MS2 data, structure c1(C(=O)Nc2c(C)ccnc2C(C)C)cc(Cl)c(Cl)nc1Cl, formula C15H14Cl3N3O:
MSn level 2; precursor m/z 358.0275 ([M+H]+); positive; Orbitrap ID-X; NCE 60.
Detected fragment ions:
119.0728, 13; 122.0837, 22; 124.0755, 14; 134.0963, 100; 135.0915, 14; 137.0834, 12; 152.1068, 8; 280.0404, 14
